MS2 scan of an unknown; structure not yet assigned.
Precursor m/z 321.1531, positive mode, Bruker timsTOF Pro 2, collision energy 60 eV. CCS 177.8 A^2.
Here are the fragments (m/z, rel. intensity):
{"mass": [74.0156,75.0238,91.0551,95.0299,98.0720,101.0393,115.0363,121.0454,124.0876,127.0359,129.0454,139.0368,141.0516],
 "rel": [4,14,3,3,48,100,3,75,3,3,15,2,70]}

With [M+H]+ as the ion type, we get M = 321.1531 - 1.0073 = 320.1458.
Q: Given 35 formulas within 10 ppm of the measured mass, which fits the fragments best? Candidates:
C11H16N10O2 +0.2 ppm, 77%
C16H18F2N4O +3.0 ppm, 100%
C9H15F3N10 +7.8 ppm, 96%
Of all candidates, C16H18F2N4O explains the product ions best (+3.0 ppm, RDBE 9).
Taking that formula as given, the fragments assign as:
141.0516 C8H7F2+, loss of C8H12N4O
127.0359 C7H5F2+, loss of C9H14N4O
98.0720 C4H8N3+, loss of C12H11F2NO
Formula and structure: C16H18F2N4O; Cc1nc(C)n(C2CN(C(=O)C(C)c3c(F)cccc3F)C2)n1
